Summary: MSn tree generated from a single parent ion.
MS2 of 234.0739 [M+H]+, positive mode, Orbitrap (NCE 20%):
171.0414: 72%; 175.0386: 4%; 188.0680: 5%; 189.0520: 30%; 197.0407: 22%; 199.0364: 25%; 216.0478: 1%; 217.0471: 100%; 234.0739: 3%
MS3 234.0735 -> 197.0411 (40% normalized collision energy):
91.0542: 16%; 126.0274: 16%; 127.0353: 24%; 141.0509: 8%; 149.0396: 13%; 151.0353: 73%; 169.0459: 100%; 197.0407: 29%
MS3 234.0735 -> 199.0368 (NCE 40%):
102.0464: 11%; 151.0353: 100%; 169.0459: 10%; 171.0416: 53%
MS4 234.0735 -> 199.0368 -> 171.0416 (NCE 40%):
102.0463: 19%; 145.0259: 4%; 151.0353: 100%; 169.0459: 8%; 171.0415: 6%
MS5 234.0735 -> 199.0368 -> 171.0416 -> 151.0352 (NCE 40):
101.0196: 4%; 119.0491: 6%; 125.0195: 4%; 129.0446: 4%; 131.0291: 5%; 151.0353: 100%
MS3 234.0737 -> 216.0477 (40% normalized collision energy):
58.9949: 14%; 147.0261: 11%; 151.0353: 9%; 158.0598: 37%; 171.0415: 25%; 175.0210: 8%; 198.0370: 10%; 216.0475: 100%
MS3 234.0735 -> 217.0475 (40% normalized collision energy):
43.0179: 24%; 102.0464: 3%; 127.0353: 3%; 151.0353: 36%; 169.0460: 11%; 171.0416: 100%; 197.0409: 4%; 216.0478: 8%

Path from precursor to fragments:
C10H11F3NO2+ -(FH4N)-> C10H7F2O2+
C10H11F3NO2+ -(H5NO)-> C10H6F3O+ -(CO)-> C9H6F3+ -(FH)-> C9H5F2+
C10H11F3NO2+ -(H3N)-> C10H8F3O2+
State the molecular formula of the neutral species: C10H10F3NO2. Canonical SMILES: CC(N)(C(=O)O)c1cccc(C(F)(F)F)c1.
